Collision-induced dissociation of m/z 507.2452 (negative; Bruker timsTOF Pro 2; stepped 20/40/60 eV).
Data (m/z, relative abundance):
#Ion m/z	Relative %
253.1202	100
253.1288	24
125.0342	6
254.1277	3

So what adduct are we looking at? [2M-H]-
Exact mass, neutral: 254.1267
Proposed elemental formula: C12H18N2O4
What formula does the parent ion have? C24H35N4O8-
Does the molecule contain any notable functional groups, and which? carboxylic acid; amide
Resolved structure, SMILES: CCC(CC)(CNC(=O)c1cc(C)no1)C(=O)O
